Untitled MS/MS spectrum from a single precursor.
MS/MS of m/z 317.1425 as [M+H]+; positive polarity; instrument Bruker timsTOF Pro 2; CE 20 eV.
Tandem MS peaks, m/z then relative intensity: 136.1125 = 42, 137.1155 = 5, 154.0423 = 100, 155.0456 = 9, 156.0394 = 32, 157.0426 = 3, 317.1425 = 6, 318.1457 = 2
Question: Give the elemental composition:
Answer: C18H21ClN2O
Question: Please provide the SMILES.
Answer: CCc1cccc(C)c1NC(=O)CNc1cccc(Cl)c1C
